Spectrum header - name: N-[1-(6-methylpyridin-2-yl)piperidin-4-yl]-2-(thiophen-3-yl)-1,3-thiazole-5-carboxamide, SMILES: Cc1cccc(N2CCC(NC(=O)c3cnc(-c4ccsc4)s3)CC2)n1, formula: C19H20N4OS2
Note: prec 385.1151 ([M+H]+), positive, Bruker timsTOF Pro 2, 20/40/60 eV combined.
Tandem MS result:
above 30% of base peak at m/z 121.077 [C7H9N2+] 165.979 [C7H4NS2+] 385.117 [C19H21N4OS2+].
5-30% at m/z 92.050 [C6H6N+] 147.093 [C9H11N2+] 175.124 [C11H15N2+] 193.974 [C8H4NOS2+].
